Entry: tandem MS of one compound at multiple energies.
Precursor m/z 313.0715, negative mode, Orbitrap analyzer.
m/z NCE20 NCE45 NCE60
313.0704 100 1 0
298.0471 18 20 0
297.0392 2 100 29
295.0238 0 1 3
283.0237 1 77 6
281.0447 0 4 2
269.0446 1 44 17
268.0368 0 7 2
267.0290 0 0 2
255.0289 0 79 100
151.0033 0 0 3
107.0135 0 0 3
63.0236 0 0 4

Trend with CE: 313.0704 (C17H13O6-) dominant early, 255.0289 (C14H7O5-) dominant late.
What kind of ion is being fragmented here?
[M-H]-
Annotated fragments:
298.0471 C16H10O6-, 297.0392 C16H9O6-, 283.0237 C15H7O6-, 269.0446 C15H9O5-, 255.0289 C14H7O5-
Determine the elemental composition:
C17H14O6
Biosynthetic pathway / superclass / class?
Shikimates and Phenylpropanoids / Flavonoids / Flavones
In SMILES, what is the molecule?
COc1ccc(-c2cc(=O)c3c(O)cc(O)cc3o2)cc1OC
Which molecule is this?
4'-METHYLCHRYSOERIOL
Which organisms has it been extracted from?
Artemisia ludoviciana, Artemisia frigida
